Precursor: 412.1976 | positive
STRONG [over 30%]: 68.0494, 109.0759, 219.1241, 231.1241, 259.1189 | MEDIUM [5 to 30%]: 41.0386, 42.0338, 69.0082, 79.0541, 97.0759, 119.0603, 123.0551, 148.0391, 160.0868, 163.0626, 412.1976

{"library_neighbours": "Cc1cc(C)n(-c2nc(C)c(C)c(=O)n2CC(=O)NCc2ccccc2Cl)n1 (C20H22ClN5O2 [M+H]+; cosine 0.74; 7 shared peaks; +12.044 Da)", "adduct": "[M+H]+", "formula": "C21H25N5O4", "fragments": "259.1189 C13H15N4O2+; 231.1241 C12H15N4O+; 219.1241 C11H15N4O+; 163.0626 C9H9NO2+; 123.0551 C6H7N2O+; 109.0759 C6H9N2+; 97.0759 C5H9N2+; 42.0338 C2H4N+", "rdbe": "12", "groups": "amide; methoxy; benzene ring; pyrazole; pyrimidine", "smiles": "COc1ccc(NC(=O)Cn2c(-n3nc(C)cc3C)nc(C)c(C)c2=O)c(OC)c1", "instrument": "Orbitrap ID-X, MSn scans merged into one pseudo-MS2", "collision_energy": "NCE 20/30/40/60 merged"}
